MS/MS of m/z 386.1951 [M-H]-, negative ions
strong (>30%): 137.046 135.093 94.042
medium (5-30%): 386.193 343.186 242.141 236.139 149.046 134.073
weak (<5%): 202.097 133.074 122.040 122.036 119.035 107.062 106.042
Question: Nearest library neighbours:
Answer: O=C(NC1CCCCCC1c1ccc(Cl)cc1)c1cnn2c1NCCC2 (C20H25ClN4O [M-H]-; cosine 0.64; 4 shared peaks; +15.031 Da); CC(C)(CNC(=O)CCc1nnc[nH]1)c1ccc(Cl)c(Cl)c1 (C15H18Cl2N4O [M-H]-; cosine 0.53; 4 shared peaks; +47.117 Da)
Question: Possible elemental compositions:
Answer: C18H25N7O3 (+1.3 ppm), C18H27F6NO (+7.0 ppm), C17H32ClF2NO4 (+9.3 ppm); 63 CHNOPSFCl formulas within 10 ppm
Question: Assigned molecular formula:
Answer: C18H25N7O3
Question: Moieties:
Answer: amide; lactam; methoxy; pyrazole
Question: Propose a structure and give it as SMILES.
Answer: COCCN1C(=O)CC(CNc2cncc(C(N)=O)n2)C1c1cnn(C)c1C
Question: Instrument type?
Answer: Bruker timsTOF Pro 2
Question: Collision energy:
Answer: 40 eV
Question: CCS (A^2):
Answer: 194.1
